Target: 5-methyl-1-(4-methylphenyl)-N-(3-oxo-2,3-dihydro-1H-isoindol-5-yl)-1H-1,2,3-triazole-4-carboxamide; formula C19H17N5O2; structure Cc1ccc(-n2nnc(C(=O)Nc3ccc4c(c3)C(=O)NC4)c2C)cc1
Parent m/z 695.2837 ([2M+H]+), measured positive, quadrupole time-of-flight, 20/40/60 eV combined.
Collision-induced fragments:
strong (>30%): 348.1470 [C19H18N5O2+]
medium (5-30%): 172.0769 200.0830 [C11H10N3O+] 132.0818 144.0821 320.1402 277.1344
CCS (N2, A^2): 277.6
